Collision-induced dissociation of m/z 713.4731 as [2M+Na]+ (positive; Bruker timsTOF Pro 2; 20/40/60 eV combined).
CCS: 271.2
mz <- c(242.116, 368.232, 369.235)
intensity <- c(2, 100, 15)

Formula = C20H31N3O2
Precursor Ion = C40H62N6NaO4+
Groups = alcohol; tertiary amine; urea; benzene ring; piperazine; pyrrolidine
Smiles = CC(C)(CO)C(CNC(=O)N1CCN2CCCC2C1)c1ccccc1
